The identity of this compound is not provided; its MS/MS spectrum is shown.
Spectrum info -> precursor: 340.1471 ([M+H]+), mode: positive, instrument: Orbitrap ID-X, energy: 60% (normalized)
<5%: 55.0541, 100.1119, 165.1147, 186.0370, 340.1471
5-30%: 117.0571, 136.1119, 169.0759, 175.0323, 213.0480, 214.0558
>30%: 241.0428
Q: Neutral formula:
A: C19H21N3OS
Q: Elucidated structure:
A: CC1CCN(C(=O)Cc2csc3nc(-c4ccccc4)cn23)CC1
